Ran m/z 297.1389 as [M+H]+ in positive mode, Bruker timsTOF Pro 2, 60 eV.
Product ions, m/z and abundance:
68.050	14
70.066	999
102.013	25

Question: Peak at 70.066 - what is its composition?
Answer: C4H8N+
Question: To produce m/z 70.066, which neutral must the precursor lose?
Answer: C9H13N3O2S
Question: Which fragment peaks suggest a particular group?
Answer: 70.066 = pyrrolinium (proline/pyrrolidine immonium)
Question: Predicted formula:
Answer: C13H20N4O2S
Question: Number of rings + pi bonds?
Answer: 6
Question: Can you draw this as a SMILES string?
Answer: C1CCC(C(=O)Nc2nncs2)N1C(=O)CC(C)(C)C
